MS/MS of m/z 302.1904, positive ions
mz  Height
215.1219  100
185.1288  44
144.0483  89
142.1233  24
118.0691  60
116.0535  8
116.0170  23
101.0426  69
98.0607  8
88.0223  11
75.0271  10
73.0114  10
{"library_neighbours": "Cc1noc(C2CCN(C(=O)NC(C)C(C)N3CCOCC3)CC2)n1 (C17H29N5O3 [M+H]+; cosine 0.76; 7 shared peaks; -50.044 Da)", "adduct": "[M+H]+", "candidate_formulas": "C14H27N3O2S (+2.4 ppm), C19H24FNO (-3.5 ppm), C11H26ClF2N5 (-4.5 ppm), C11H25F2N3O4 (+6.0 ppm); 13 CHNOPSFCl formulas within 10 ppm", "formula": "C14H27N3O2S", "precursor_ion": "C14H28N3O2S+", "fragments": "215.1219 C10H19N2OS+; 185.1288 C9H17N2O2+; 144.0483 C6H10NOS+; 118.0691 C5H12NS+; 101.0426 C5H9S+", "rdbe": "3", "smiles": "CC(NC(=O)N1CCCSCC1)C(C)N1CCOCC1", "name": "N-[3-(morpholin-4-yl)butan-2-yl]-1,4-thiazepane-4-carboxamide", "instrument": "Bruker timsTOF Pro 2", "collision_energy": "40 eV", "ccs": "169.5"}
